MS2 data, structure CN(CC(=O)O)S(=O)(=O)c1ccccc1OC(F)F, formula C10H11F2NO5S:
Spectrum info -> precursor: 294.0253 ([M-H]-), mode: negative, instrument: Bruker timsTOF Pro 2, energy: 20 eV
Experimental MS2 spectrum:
(86.0239) 100
(93.0339) 457
(136.0764) 55
(143.0313) 325
(156.9958) 68
(186.0232) 56
(206.9935) 1000
(236.0204) 47
(244.0282) 30
(294.0252) 100
Ion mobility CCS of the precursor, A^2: 161.7
